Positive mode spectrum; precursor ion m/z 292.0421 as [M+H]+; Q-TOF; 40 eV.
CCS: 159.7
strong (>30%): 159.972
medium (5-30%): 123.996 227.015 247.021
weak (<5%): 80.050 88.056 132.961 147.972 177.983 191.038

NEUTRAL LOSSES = CH3NO (formamide (or NH3 + CO)) to 247.021
FORMULA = C11H12Cl2FN3O
SMILES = Clc1cnc(CN2CC(F)CC2C(N)=O)c(Cl)c1
